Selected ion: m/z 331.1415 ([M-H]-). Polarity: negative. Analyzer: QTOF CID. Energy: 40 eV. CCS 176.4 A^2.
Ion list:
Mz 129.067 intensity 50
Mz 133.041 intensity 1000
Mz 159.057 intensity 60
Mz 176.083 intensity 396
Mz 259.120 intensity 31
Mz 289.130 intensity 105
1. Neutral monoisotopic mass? 332.1485
2. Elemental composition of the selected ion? C16H19N4O4-
3. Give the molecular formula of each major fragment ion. 289.130 C14H17N4O3-, 176.083 C9H10N3O-, 133.041 C7H5N2O-
4. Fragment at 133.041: C7H5N2O-
5. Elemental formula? C16H20N4O4
6. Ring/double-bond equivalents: 9
7. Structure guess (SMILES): CC(=O)N1CCOCC1C(=O)NCCn1c(=O)[nH]c2ccccc21
